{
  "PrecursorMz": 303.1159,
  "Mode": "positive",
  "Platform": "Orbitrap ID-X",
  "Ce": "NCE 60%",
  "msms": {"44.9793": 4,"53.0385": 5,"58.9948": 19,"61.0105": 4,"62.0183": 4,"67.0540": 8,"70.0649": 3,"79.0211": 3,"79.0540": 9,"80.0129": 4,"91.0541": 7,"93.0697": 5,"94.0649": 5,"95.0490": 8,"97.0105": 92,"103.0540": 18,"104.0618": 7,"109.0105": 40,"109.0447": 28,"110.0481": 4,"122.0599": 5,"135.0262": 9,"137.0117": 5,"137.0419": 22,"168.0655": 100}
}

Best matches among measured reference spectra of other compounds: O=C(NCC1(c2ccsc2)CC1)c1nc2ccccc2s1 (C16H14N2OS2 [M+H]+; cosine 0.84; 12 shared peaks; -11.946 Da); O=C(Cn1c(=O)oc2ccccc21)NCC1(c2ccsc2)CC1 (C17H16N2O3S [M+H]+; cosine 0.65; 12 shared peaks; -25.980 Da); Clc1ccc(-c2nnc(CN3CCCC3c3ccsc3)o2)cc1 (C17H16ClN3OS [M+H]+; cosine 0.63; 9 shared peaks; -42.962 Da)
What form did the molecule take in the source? [M+H]+
Candidate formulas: C16H18N2O2S (-0.9 ppm), C8H22N4O4S2 (+1.2 ppm), C9H18N8S2 (-3.2 ppm), C12H21ClF2O4 (-3.4 ppm); 25 CHNOPSFCl formulas within 5 ppm
Top-ranked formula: C16H18N2O2S
Ion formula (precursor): C16H19N2O2S+
What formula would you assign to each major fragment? 137.0419 C8H9S+; 109.0105 C6H5S+; 97.0105 C5H5S+
